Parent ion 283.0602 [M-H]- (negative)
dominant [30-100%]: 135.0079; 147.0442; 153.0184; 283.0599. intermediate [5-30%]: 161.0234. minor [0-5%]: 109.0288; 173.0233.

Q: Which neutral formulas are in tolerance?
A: C9H15ClF2N4S (+0.3 ppm), C6H14Cl2N8O (+2.5 ppm), C16H12O5 (-3.5 ppm), C9H17O8P (+4.8 ppm); 23 CHNOPSFCl formulas within 5 ppm
Q: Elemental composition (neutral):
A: C16H12O5
Q: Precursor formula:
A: C16H11O5-
Q: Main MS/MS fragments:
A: 161.0234 C9H5O3-, 147.0442 C9H7O2-, 135.0079 C7H3O3-
Q: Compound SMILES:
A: O=C1C(=Cc2ccc(O)c(O)c2)COc2cc(O)ccc21
Q: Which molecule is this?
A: Sappanone a
Q: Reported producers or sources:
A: Biancaea sappan, Biancaea decapetala
Q: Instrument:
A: Orbitrap ID-X
Q: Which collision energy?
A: NCE 20%
